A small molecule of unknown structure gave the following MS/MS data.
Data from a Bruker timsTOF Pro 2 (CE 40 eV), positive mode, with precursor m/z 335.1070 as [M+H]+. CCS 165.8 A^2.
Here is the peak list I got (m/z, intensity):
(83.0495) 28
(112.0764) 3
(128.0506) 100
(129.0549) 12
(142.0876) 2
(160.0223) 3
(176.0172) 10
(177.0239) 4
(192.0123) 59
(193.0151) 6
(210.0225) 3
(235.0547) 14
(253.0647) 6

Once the [M+H]+ adduct is accounted for, M = 335.1070 - 1.0073 = 334.0997 Da.
Q: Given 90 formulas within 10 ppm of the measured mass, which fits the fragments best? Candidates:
C15H16FN4O2P +0.7 ppm, 92%
C14H12F2N6O2 +2.2 ppm, 67%
C16H18N2O4S +3.0 ppm, 98%
C14H15FN6OS -4.4 ppm, 83%
Most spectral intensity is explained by C16H18N2O4S; it sits at +3.0 ppm with RDBE 9.
Given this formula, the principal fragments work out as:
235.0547 C11H11N2O2S+, loss of C5H8O2
192.0123 C9H6NO2S+, loss of C7H13NO2
176.0172 C9H6NOS+, loss of C7H13NO3
128.0506 C9H6N+, loss of C7H13NO4S
83.0495 C5H7O+, loss of C11H12N2O3S
The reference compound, n1cccc2cccc(S(=O)(=O)N3CCOCC34CCOC4)c12, has the formula C16H18N2O4S.
